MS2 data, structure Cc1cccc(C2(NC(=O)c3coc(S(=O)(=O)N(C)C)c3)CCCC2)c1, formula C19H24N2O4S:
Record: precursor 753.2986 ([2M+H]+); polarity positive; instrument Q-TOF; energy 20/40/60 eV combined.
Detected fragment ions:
strong (>30%): 159.1176 377.1532
medium (5-30%): 219.0443
weak (<5%): 105.0703
Ion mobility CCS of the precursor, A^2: 262.5
